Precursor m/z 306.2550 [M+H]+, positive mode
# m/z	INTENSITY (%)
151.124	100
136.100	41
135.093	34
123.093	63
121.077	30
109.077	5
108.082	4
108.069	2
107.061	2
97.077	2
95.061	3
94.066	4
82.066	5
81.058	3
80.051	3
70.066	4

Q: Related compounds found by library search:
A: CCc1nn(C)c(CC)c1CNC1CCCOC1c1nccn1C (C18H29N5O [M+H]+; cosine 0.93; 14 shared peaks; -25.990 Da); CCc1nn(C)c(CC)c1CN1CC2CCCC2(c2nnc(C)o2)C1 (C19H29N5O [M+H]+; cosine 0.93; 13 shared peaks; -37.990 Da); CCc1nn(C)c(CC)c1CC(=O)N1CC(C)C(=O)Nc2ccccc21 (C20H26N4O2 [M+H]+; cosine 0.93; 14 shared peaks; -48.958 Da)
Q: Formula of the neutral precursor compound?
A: C18H31N3O
Q: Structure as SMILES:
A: CCc1nn(C)c(CC)c1CN1CC(C)(C)C1C1CCCO1
Q: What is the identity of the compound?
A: 4-{[3,3-dimethyl-2-(oxolan-2-yl)azetidin-1-yl]methyl}-3,5-diethyl-1-methyl-1H-pyrazole
Q: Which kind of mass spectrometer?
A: Bruker timsTOF Pro 2
Q: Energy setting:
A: 60 eV
Q: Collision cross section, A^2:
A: 175.5
